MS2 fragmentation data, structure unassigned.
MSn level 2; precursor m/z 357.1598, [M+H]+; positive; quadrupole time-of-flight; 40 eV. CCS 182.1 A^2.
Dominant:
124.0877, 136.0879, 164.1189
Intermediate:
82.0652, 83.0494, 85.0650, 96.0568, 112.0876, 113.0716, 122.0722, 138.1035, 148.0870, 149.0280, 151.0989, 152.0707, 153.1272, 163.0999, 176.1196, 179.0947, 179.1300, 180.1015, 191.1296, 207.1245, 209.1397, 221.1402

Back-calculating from [M+H]+, 357.1598 - 1.0073 yields a neutral mass of 356.1525 Da.
Mass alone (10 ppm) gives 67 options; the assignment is C15H24N4O4S, error +2.0 ppm, RDBE 6.
Which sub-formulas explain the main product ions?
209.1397 C10H17N4O+, loss of C5H8O3S
164.1189 C9H14N3+, loss of C6H11NO4S
151.0989 C7H11N4+, loss of C8H14O4S
136.0879 C7H10N3+, loss of C8H15NO4S
124.0877 C6H10N3+, loss of C9H15NO4S
113.0716 C5H9N2O+, loss of C10H16N2O3S
83.0494 C5H7O+, loss of C10H18N4O3S
Fragment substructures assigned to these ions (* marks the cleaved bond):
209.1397 *NC1CCCN(c2ccnn2CC)C1=O
136.0879 *CCN(*)c1ccnn1CC
124.0877 *CN(*)c1ccnn1CC
113.0716 *NC1CCCN(*)C1=O
The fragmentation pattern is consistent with CCn1nccc1N1CCCC(NS(=O)(=O)CC2CCOC2)C1=O, formula C15H24N4O4S.
